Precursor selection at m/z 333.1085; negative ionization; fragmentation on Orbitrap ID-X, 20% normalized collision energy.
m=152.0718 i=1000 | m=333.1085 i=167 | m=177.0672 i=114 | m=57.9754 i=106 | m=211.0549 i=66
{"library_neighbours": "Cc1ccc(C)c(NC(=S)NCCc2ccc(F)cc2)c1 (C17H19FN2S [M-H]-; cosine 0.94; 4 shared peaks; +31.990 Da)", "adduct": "[M-H]-", "formula": "C17H19FN2O2S", "fragments": "211.0549 C9H11N2O2S-; 152.0718 C8H10NO2-; 57.9754 CNS-", "groups": "methoxy; aniline nitrogen; benzene ring; aryl fluoride", "smiles": "c1cc(CCNC(=S)Nc2cc(OC)cc(OC)c2)ccc1F", "name": "1-(3,5-dimethoxyphenyl)-3-[2-(4-fluorophenyl)ethyl]thiourea"}
